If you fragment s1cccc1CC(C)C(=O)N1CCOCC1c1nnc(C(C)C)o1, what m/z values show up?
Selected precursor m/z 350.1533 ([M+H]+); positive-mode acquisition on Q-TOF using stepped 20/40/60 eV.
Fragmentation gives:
Dominant [>30%]: 86.0613 [C4H8NO+]	97.0118 [C5H5S+]	113.0720 [C5H9N2O+]	125.0428 [C7H9S+]	198.1244 [C9H16N3O2+]. Intermediate [5-30%]: 153.0379 [C8H9OS+]	350.1545 [C17H24N3O3S+]. Minor [<5%]: 91.0554	238.0898 [C12H16NO2S+].
